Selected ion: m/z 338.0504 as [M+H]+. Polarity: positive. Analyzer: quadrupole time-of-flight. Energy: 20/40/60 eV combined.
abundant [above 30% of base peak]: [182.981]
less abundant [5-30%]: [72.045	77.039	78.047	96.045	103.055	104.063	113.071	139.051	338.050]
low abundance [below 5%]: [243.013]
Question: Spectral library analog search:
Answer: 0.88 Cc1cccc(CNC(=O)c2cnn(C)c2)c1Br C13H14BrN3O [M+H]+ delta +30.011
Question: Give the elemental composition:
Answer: C14H16BrN3O2
Question: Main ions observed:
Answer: 182.981 C8H8Br+, 139.051 C6H7N2O2+, 104.063 C8H8+, 103.055 C8H7+, 96.045 C5H6NO+
Question: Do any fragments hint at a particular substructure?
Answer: 77.039 = phenyl
Question: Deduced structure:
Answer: Cc1cc(CNC(=O)NCc2cccc(C)c2Br)on1
